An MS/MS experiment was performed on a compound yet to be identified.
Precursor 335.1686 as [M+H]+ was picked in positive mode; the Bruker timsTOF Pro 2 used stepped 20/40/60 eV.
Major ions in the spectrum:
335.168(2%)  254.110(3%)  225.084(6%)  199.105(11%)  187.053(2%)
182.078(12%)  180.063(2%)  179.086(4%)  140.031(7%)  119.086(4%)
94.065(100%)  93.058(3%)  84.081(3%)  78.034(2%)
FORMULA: C17H20F2N4O
SMILES: Cn1ccc(CNC(=O)NC2CCN(c3ccc(F)cc3F)C2)c1
NAME: 1-[1-(2,4-difluorophenyl)pyrrolidin-3-yl]-3-[(1-methyl-1H-pyrrol-3-yl)methyl]urea
